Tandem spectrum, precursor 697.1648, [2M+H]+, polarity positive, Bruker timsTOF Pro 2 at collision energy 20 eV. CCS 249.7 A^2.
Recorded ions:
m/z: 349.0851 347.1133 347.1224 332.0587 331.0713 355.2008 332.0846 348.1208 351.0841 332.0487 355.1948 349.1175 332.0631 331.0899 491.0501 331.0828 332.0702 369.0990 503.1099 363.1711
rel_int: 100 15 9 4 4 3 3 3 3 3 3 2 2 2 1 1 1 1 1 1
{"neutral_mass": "348.0780", "precursor_ion": "C32H33N4O10S2+", "formula": "C16H16N2O5S", "name": "4-[(4-carbamoylphenyl)(methyl)sulfamoyl]-3-methylbenzoic acid", "smiles": "Cc1cc(C(=O)O)ccc1S(=O)(=O)N(C)c1ccc(C(N)=O)cc1"}
